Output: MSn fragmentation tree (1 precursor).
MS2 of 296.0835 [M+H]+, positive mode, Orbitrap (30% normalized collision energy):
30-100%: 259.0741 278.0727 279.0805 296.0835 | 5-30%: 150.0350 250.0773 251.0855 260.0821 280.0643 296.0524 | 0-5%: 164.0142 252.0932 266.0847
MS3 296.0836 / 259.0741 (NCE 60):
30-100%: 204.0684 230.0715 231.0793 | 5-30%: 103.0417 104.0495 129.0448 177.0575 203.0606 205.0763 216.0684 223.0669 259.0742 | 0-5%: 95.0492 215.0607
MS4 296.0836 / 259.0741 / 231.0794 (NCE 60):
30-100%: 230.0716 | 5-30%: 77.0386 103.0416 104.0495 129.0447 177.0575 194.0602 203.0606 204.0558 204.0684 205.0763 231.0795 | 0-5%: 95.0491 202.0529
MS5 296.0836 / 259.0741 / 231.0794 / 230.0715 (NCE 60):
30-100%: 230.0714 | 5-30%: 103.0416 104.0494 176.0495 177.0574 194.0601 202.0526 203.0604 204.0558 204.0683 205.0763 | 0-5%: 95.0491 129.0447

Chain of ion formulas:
C16H11FN3O2+, minus FH2O gives C16H9N3O+, minus CO gives C15H9N3+, minus H gives C15H8N3+
{"formula": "C16H10FN3O2", "name": "5'-fluoroindirubinoxime", "smiles": "O=Nc1c(-c2c(O)[nH]c3ccc(F)cc23)[nH]c2ccccc12"}
